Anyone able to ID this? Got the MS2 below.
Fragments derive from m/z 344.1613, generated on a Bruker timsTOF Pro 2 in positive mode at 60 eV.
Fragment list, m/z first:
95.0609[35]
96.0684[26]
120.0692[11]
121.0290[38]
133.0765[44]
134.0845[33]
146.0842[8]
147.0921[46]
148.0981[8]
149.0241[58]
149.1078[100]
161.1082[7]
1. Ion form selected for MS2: [M+H]+
2. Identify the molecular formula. C18H21N3O4
3. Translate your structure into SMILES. Cn1ccnc1C(NC(=O)c1ccc2c(c1)OCO2)C1CCOCC1
